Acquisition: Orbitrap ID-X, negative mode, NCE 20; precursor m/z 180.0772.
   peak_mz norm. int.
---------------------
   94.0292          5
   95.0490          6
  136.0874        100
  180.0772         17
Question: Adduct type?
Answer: [M-H]-
Question: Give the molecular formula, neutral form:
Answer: C8H11N3O2
Question: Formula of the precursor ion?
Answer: C8H10N3O2-
Question: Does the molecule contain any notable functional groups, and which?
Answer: carboxylic acid
Question: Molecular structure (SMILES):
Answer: C1C(C(=O)O)CCc2nc(C)nn21
